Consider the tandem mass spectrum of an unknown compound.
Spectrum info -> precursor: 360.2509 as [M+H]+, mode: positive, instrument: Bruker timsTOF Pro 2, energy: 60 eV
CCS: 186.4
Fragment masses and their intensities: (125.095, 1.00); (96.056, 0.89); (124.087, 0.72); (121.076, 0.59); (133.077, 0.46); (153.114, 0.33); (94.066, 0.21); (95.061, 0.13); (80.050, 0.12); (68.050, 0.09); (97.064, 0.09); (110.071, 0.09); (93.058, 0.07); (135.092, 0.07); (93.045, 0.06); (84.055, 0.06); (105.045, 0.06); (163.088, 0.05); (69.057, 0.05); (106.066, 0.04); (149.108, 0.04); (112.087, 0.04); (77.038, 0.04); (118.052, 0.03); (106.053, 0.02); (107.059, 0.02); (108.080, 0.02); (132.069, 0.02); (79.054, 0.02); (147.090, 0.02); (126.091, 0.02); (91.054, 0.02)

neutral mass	359.2434
formula	C18H29N7O
rdbe	8
groups	lactam, secondary amine, pyrazole
smiles	CCN1C(=O)CCC(CNCc2c(C)nnn2CC)C1c1cnn(C)c1
